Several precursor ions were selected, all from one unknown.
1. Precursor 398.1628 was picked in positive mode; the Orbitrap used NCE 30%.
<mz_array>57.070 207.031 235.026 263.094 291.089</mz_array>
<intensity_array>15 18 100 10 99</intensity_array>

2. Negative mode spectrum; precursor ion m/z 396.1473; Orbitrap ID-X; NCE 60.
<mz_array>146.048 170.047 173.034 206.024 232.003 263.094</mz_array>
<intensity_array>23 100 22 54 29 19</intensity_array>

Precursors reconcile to 397.1555 from 398.1628 as [M+H]+; 397.1546 from 396.1473 as [M-H]-.
Determine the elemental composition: C22H24ClN3O2
Product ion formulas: from the [M+H]+ precursor, 291.089 C15H16ClN2O2+, 263.094 C14H16ClN2O+, 235.026 C11H8ClN2O2+, 207.031 C10H8ClN2O+, 57.070 C4H9+
Identity: 3-(7-chloro-4-isobutyl-3-oxo-3,4-dihydro-2-quinoxalinyl)-N-(3-methylphenyl)propanamide
Deduced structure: Cc1cccc(NC(=O)CCc2nc3cc(Cl)ccc3n(CC(C)C)c2=O)c1
